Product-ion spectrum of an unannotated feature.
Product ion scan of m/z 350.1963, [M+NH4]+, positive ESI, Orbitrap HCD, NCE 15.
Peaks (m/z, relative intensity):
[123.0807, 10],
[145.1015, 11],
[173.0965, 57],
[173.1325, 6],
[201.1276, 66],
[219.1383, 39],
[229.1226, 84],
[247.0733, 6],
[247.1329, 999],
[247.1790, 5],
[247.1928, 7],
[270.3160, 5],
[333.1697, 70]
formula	C19H24O5
class	Terpene lactones
np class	Terpenoids / Sesquiterpenoids
smiles	O=C1OC2CC(C)C3C=CC(=O)C3(C)C(OC(=O)C(=C)C)C2C1C
name	Arnicolide D
